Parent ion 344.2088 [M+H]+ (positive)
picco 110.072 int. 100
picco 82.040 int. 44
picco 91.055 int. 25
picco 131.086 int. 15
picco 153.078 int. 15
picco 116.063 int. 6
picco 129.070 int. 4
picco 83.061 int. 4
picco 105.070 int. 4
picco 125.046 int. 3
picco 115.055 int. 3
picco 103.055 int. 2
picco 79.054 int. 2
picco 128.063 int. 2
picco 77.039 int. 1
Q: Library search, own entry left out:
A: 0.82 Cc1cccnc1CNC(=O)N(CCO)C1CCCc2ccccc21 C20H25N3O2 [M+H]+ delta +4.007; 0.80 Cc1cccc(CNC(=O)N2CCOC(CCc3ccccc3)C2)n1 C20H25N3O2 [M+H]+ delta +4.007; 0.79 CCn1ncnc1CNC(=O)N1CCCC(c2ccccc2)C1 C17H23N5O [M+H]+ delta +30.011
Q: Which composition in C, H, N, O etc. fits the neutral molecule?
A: C18H25N5O2
Q: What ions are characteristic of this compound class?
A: 91.055 = benzyl/tropylium
Q: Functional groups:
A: urea, benzene ring, morpholine
Q: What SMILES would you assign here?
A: CCn1cnnc1CNC(=O)N1CCOC(CCc2ccccc2)C1
Q: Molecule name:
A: N-[(4-ethyl-4H-1,2,4-triazol-3-yl)methyl]-2-(2-phenylethyl)morpholine-4-carboxamide
Q: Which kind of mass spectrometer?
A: Bruker timsTOF Pro 2
Q: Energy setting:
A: 60 eV
Q: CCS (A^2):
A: 181.8
